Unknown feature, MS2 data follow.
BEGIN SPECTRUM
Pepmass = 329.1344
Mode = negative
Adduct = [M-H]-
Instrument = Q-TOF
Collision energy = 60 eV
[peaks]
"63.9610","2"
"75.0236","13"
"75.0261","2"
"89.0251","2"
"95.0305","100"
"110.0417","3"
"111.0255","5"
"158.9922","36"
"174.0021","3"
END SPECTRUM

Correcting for [M-H]-, the parent compound comes out at 329.1344 + 1.0073 = 330.1417 Da.
Against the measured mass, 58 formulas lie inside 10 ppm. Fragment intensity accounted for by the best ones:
C13H17F3N6O +0.3 ppm, 76%
C15H23FN2O3S +1.0 ppm, 98%
C9H24FN6O2PS +4.1 ppm, 92%
C8H20F2N8O2S +5.7 ppm, 92%
C13H20F2N6S -6.5 ppm, 77%
Result: C15H23FN2O3S explains the most MS/MS signal at +1.0 ppm, RDBE 5.
Peak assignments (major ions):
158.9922 C6H4FO2S-, loss of C9H18N2O
95.0305 C6H4F-, loss of C9H18N2O3S
75.0236 C6H3-, loss of C9H19FN2O3S
Cleaved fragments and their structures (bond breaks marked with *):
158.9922 *S(=O)(=O)c1cccc(F)c1
95.0305 *c1cccc(F)c1
75.0236 *c1cccc(*)c1
Compound: CC(C)C(CNS(=O)(=O)c1cccc(F)c1)N1CCOCC1; Formula: C15H23FN2O3S
